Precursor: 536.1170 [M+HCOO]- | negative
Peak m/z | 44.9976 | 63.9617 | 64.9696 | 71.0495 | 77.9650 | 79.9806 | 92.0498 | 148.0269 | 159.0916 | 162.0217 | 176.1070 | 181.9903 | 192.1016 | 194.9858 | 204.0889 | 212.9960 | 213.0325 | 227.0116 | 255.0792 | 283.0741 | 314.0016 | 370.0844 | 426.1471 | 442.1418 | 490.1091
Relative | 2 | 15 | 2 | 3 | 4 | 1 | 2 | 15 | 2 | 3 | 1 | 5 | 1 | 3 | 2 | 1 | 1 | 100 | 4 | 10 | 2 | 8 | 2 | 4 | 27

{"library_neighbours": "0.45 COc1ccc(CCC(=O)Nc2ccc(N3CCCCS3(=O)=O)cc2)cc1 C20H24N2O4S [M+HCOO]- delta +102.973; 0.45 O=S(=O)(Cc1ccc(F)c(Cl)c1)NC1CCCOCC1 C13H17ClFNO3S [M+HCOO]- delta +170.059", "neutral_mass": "491.1185", "formula": "C22H25N3O6S2", "fragments": "490.1091 C22H24N3O6S2-, 77.9650 NO2S-", "neutral_losses": "CH2O2 (formic acid from the adduct) to 490.1091", "smiles": "COc1ccc(N2C(=O)C(C)(C)CS2(=O)=O)cc1S(=O)(=O)NCCc1c[nH]c2ccccc12", "instrument": "Orbitrap ID-X, MSn scans merged into one pseudo-MS2", "collision_energy": "NCE 15/20/40/60 merged"}
